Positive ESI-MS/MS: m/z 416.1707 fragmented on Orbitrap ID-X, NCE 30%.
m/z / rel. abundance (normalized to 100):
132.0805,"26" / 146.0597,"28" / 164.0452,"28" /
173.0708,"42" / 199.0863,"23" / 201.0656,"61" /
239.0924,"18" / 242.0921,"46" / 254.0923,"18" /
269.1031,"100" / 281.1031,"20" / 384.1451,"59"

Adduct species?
[M+H]+
Parent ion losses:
CH4O (methanol) to 384.1451
Proposed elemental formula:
C23H21N5O3
What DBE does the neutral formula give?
16
Groups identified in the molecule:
amide; methoxy; benzene ring; pyrimidine
Structure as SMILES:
COCc1cc2nn(CC(=O)N3CCc4ccccc43)c(=O)n2c(-c2ccccc2)n1
